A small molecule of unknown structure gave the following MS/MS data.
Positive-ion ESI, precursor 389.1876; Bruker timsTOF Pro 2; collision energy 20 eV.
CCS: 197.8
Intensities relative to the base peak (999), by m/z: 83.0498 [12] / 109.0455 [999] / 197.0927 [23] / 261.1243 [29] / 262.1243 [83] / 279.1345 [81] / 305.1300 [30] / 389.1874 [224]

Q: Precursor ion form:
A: [M+H]+
Q: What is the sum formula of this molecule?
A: C21H25FN2O4
Q: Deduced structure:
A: O=C(c1coc(C2CCOCC2)n1)N(Cc1ccc(F)cc1)C1CCOCC1
